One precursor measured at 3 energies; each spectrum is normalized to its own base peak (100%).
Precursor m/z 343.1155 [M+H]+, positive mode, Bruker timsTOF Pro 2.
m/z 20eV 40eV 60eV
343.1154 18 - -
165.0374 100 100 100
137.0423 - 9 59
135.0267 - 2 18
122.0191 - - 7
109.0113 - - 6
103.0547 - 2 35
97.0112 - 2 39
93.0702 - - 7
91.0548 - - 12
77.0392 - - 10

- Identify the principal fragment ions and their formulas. 165.0374 C9H9OS+; 137.0423 C8H9S+; 135.0267 C8H7S+; 97.0112 C5H5S+
- Which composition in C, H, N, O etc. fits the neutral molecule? C15H22N2O3S2
- Give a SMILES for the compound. CNS(=O)(=O)C1CCN(C(=O)c2csc3c2CCCC3)CC1
